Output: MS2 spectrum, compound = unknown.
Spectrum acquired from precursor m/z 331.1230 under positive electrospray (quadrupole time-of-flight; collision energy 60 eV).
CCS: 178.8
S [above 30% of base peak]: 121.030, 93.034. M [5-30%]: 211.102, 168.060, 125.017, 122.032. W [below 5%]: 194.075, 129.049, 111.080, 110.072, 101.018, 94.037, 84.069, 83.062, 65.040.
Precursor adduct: [M+H]+. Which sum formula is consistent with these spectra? C16H18N4O2S. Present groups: amide, phenol, benzene ring, piperazine. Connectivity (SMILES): n1nc(N2CCN(C(=O)c3ccc(O)cc3)CC2)sc1C1CC1.
